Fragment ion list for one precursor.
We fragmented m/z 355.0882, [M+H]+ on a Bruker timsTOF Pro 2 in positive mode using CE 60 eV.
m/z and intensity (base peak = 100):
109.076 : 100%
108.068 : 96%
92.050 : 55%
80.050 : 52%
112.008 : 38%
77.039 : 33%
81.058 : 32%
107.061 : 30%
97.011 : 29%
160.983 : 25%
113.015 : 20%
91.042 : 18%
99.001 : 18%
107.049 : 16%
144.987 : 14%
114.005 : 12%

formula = C16H19ClN2O3S
smiles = CCCOc1cc(C)c(Cl)cc1S(=O)(=O)Nc1ncccc1C
name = 5-chloro-4-methyl-N-(3-methylpyridin-2-yl)-2-propoxybenzene-1-sulfonamide
